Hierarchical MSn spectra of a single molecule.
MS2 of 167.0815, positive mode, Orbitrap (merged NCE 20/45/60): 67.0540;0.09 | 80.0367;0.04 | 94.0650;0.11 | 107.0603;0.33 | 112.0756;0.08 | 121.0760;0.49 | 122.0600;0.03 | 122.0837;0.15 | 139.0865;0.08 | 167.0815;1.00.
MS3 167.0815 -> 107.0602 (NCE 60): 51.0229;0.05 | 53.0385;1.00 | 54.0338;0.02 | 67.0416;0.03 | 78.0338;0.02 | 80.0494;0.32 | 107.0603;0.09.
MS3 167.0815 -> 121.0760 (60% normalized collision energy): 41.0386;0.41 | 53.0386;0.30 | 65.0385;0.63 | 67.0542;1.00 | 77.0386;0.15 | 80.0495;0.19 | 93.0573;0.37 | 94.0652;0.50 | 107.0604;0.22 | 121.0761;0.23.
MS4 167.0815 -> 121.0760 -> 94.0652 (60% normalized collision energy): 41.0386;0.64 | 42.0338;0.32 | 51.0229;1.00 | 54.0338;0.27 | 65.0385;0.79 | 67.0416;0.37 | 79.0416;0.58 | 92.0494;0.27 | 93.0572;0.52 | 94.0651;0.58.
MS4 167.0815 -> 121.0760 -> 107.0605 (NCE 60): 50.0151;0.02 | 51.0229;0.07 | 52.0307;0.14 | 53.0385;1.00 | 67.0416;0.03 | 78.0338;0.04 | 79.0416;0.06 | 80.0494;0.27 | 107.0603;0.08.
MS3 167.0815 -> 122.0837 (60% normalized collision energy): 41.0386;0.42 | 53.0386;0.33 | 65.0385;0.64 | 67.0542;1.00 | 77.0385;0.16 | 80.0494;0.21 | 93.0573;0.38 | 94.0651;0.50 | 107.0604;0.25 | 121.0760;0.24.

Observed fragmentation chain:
C8H11N2O2+ -(C2H4O2)-> C6H7N2+
C8H11N2O2+ -(CH2O2)-> C7H9N2+ -(CHN)-> C6H8N+
C8H11N2O2+ -(CH2O2)-> C7H9N2+ -(CH2)-> C6H7N2+
C8H11N2O2+ -(CHO2)-> C7H10N2+
Q: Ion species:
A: [M+H]+
Q: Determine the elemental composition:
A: C8H10N2O2
Q: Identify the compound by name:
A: 2-methyl-2-(pyrimidin-5-yl)propanoic acid
Q: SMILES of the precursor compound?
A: CC(C)(C(=O)O)c1cncnc1
